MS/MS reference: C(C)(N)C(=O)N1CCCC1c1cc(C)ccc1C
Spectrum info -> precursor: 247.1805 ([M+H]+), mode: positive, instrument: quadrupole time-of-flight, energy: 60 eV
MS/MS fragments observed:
91.055, 295
105.070, 208
115.055, 278
116.062, 126
117.070, 97
119.086, 204
127.055, 118
128.063, 406
129.070, 1000
131.087, 84
143.086, 114
144.094, 133
